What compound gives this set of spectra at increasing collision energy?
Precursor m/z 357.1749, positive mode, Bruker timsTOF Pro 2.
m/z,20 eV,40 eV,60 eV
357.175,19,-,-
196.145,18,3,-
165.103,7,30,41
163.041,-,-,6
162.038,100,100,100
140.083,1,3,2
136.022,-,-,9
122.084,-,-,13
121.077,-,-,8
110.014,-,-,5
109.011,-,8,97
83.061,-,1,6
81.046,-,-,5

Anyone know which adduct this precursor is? [M+H]+
Fragmentation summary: 196.145 C10H18N3O+; 165.103 C9H13N2O+; 162.038 C9H8NS+; 122.084 C7H10N2+
Molecular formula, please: C19H24N4OS
Propose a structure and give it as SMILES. CC(c1nc2ccccc2s1)N(C)C(=O)c1cc(C(C)(C)C)nn1C
